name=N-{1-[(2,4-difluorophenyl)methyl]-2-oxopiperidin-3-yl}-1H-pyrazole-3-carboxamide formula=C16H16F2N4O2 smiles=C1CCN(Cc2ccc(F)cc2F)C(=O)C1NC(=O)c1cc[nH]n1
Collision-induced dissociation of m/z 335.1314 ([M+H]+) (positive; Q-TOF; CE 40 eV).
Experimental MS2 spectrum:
low [<5%]: m/z 241.116
mid [5-30%]: m/z 95.025, 196.094
high [>30%]: m/z 127.036
